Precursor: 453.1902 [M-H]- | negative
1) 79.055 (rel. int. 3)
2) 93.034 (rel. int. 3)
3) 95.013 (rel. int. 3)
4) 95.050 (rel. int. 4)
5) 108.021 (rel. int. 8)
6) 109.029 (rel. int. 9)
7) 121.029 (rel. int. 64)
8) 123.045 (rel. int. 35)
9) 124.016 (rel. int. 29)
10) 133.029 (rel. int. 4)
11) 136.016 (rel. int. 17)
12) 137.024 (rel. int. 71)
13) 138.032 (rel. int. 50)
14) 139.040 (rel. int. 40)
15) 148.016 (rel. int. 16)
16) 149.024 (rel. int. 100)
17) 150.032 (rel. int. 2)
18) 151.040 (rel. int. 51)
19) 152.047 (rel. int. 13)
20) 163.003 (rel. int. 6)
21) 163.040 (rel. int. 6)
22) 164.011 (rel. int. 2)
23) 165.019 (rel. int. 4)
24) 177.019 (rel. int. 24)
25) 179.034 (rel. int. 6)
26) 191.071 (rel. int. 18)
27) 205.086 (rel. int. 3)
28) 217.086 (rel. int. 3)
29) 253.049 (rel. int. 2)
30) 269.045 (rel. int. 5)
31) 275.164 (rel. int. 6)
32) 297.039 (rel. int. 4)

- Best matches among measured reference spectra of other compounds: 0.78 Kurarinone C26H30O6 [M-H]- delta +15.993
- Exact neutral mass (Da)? 454.1992
- Formulas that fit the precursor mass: C21H32FN4O2PS (+1.6 ppm), C26H30O7 (-3.7 ppm), C15H29ClF2N10S (+4.6 ppm); 98 CHNOPSFCl formulas within 5 ppm
- What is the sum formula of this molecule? C26H30O7
- Which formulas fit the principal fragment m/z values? 177.019 C9H5O4-, 151.040 C8H7O3-, 149.024 C8H5O3-, 139.040 C7H7O3-, 138.032 C7H6O3-, 137.024 C7H5O3-, 123.045 C7H7O2-, 121.029 C7H5O2-
- Biosynthetic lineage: Shikimates and Phenylpropanoids > Flavonoids
- Annotated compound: Kushenol I
- What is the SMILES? C=C(C)C(CC=C(C)C)Cc1c(O)cc(OC)c2c1OC(c1ccc(O)cc1O)C(O)C2=O
- Reported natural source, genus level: Sophora
- Instrument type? Orbitrap ID-X
- CE: NCE 60
